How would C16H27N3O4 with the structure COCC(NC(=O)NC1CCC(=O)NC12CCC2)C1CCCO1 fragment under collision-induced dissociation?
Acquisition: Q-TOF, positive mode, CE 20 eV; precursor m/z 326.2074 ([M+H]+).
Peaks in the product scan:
326.208 13
294.182 10
157.098 4
155.118 44
146.118 100
138.092 20
114.092 10
97.065 3
85.066 8
Ion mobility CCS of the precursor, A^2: 180.5
